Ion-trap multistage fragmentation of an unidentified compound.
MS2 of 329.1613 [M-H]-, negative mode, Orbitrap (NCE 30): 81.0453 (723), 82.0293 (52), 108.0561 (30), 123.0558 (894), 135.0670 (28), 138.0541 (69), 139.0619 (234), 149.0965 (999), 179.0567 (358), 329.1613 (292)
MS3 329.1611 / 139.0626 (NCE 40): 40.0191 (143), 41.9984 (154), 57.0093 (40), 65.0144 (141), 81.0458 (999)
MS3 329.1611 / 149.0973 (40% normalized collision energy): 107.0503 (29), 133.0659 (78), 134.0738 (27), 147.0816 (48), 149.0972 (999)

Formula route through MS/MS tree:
C17H21N4O3-, minus C12H14O2 gives C5H7N4O-
C17H21N4O3-, minus C7H8N4O2 gives C10H13O-
Which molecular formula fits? C17H22N4O3. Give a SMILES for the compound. Cc1ccc(C(C)C)c(OCC(=O)NNC(=O)c2cc(C)[nH]n2)c1.
